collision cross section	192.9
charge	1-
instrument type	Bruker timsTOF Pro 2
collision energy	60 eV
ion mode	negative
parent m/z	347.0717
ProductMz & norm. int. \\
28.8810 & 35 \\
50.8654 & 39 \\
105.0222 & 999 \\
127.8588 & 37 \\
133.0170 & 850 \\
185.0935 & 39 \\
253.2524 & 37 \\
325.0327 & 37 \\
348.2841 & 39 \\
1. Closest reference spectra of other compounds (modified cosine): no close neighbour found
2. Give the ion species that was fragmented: [M-H]-
3. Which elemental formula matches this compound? C16H16N2O5S
4. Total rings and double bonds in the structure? 10
5. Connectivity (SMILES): CN(CCC(=O)O)C(=O)c1csc(-c2ccc3c(c2)OCCO3)n1
